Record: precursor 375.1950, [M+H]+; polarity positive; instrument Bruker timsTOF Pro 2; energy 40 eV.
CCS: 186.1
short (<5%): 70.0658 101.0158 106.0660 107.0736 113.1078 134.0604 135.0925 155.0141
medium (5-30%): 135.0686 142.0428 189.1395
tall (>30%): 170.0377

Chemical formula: C20H27ClN4O
Any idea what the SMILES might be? c1nc(OC)c(Cl)cc1C(C)NC1CCN(CCc2ccncc2)CC1
What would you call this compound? N-[1-(5-chloro-6-methoxypyridin-3-yl)ethyl]-1-[2-(pyridin-4-yl)ethyl]piperidin-4-amine
